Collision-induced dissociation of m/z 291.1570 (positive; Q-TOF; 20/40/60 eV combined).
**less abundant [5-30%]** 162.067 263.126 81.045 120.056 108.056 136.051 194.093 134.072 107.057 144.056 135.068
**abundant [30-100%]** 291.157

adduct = [M+H]+
formula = C13H18N6O2
smiles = CCOc1cncc(N2CC(OC)CC2c2ncn[nH]2)n1
